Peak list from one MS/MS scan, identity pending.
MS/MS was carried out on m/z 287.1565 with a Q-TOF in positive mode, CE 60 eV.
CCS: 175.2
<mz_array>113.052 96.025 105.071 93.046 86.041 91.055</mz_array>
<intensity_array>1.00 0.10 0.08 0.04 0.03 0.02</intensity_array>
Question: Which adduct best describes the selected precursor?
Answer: [M+H]+
Question: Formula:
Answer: C17H19FN2O
Question: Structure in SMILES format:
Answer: CC(C)Cc1ccc(CC(=O)Nc2ccncc2F)cc1
